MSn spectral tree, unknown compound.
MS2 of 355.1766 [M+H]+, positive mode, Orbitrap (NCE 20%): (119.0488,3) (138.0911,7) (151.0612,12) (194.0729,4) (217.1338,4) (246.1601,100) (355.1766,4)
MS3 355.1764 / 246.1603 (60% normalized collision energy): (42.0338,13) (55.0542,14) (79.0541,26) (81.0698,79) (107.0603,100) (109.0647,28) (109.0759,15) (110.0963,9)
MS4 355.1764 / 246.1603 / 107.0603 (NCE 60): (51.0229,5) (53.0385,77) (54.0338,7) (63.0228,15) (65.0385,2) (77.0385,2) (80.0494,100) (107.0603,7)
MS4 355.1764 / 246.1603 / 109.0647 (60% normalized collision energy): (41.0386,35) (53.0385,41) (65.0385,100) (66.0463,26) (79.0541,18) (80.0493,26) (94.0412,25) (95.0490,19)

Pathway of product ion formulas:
C19H23N4O3+, minus C5H3NO2 gives C14H20N3O+, minus C8H13NO gives C6H7N2+
C19H23N4O3+, minus C5H3NO2 gives C14H20N3O+, minus C7H11N3 gives C7H9O+
Formula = C19H22N4O3
Smiles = Cc1oncc1C(=O)Nc1ccc(NC(=O)C2CC23CCNCC3)cc1
